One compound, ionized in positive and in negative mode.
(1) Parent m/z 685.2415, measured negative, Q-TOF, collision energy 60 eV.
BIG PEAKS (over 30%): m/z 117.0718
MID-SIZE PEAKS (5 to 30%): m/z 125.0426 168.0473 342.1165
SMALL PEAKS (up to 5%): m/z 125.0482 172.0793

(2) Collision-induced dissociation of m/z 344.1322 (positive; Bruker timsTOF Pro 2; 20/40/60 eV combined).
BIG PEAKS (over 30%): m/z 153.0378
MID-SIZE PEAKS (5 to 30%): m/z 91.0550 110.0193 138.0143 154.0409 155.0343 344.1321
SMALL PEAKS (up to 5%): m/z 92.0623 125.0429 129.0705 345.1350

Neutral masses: 343.1244 from 685.2415 as [2M-H]-; 343.1249 from 344.1322 as [M+H]+.
{"formula": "C19H21NO3S", "fragments": "from the [M+H]+ precursor, 153.0378 C8H9OS+, 138.0143 C7H6OS+, 129.0705 C10H9+, 110.0193 C6H6S+, 91.0550 C7H7+", "smiles": "CCc1sc(C(=O)N2CC(C(=O)O)C(c3ccccc3)C2)cc1C"}
